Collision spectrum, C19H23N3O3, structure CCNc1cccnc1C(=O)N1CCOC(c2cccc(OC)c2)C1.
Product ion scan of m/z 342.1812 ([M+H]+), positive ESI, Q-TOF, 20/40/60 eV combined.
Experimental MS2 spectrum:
**Major (above 30% of base peak)** 121.0764 [C7H9N2+], 131.0608 [C8H7N2+], 149.0714 [C8H9N2O+], 342.1820 [C19H24N3O3+]
**Moderate (5-30%)** 78.0347 [C5H4N+], 93.0507, 94.0655, 104.0498 [C7H6N+], 167.0818, 176.1073 [C11H14NO+], 192.1134 [C10H14N3O+], 221.1162
